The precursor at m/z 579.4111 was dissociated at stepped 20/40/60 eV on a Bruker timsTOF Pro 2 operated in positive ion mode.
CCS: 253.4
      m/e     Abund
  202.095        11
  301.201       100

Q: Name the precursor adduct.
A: [2M+Na]+
Q: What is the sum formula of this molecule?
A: C15H26N4O
Q: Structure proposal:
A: CC(C)Cn1ccnc1CNC(=O)NC1CCCC1C
